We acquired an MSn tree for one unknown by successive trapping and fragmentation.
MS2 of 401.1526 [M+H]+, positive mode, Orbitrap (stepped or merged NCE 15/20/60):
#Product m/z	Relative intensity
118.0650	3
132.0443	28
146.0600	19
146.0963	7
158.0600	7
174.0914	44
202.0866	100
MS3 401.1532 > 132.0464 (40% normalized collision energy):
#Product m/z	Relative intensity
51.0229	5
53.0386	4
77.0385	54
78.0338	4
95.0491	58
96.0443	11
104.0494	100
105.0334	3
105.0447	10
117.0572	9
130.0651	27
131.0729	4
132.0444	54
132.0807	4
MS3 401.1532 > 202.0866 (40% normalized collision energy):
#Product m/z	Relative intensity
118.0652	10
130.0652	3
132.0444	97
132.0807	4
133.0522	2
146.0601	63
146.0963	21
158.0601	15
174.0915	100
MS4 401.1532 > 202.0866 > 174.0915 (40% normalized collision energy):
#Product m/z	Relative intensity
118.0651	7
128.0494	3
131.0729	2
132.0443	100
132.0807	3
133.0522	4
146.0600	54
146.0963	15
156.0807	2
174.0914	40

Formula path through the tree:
C21H25N2O4S+ -(C9H13NO2S)-> C12H12NO2+ -(CO)-> C11H12NO+
Question: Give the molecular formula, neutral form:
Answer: C21H24N2O4S
Question: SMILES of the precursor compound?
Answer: CC(C)c1cccc(S(=O)(=O)NC(=O)CCC2Cc3ccccc3NC2=O)c1
